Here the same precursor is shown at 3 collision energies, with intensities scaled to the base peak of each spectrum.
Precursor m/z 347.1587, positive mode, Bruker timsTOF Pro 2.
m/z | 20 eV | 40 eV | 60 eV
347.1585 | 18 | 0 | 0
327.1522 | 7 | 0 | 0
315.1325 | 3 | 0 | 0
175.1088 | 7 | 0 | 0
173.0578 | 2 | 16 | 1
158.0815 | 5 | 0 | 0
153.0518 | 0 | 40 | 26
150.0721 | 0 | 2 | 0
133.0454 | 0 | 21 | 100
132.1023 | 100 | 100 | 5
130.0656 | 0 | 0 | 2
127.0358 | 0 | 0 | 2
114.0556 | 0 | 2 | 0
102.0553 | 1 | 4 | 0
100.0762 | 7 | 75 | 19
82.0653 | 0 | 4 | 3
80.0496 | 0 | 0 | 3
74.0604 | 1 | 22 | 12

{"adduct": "[M+H]+", "fragments": "173.0578 C9H8F3+; 132.1023 C6H14NO2+; 100.0762 C5H10NO+; 74.0604 C3H8NO+", "formula": "C16H21F3N2O3", "smiles": "COCC1CN(C(=O)NC(C)c2ccccc2C(F)(F)F)CCO1"}
